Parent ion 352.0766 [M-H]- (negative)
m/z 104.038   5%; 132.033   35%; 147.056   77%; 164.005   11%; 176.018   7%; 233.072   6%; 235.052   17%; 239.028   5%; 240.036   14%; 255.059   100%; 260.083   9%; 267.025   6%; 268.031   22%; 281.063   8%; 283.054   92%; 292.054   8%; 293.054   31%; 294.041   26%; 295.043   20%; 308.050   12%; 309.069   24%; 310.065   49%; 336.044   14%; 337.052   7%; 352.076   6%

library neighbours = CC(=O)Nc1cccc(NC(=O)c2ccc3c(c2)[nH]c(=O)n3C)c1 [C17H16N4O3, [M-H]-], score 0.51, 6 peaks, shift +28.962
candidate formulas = C18H15N3O3S (+1.3 ppm), C15H13F2N3O5 (+4.4 ppm), C13H15F4N3O2S (+5.0 ppm); 104 CHNOPSFCl formulas within 10 ppm
formula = C18H15N3O3S
fragments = 310.065 C16H12N3O2S-; 283.054 C15H11N2O2S-; 255.059 C14H11N2OS-
rdbe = 13
smiles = COc1cccc(Nc2nc(-c3ccc4c(c3)NC(=O)CO4)cs2)c1
name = 6-{2-[(3-methoxyphenyl)amino]-1,3-thiazol-4-yl}-3,4-dihydro-2H-1,4-benzoxazin-3-one
instrument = Bruker timsTOF Pro 2
collision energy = 40 eV
ccs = 185.5
